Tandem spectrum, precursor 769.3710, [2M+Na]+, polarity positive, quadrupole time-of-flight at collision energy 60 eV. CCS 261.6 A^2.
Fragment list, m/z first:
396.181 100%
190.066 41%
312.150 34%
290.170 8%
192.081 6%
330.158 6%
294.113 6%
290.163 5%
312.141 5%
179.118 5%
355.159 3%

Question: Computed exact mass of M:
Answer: 373.1914
Question: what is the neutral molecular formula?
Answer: C19H24FN5O2
Question: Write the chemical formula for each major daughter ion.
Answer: 396.181 C19H24FN5NaO2+, 294.113 C14H14FN5Na+, 190.066 C11H9FNO+, 179.118 C10H15N2O+
Question: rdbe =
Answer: 10
Question: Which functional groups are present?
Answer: amide; tertiary amine; aniline nitrogen; benzene ring; piperazine; pyrrolidine; aryl fluoride
Question: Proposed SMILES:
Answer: Cc1noc(CN2CCN(C(=O)C3CCN(c4ccccc4F)C3)CC2)n1
